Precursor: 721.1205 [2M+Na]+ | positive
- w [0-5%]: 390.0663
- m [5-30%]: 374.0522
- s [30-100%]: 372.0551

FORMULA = C16H16ClN3O2S
RDBE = 10
INSTRUMENT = Bruker timsTOF Pro 2
COLLISION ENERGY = 20 eV
CCS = 245.3
